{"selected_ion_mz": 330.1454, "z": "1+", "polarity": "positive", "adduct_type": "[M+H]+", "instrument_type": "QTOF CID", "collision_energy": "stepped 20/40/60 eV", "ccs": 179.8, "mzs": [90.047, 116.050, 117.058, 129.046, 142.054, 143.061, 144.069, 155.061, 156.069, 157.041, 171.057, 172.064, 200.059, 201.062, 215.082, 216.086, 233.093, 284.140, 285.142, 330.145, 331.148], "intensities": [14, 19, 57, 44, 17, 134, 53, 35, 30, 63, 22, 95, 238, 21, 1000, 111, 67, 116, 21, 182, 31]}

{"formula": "C17H19N3O4", "groups": "carboxylic acid; amide; methoxy; benzene ring; pyrrolidine; pyrazole", "smiles": "COc1ccc(C)cc1-n1ccc(C(=O)N2CCCC2C(=O)O)n1", "name": "(2R)-1-[1-(2-methoxy-5-methylphenyl)-1H-pyrazole-3-carbonyl]pyrrolidine-2-carboxylic acid"}
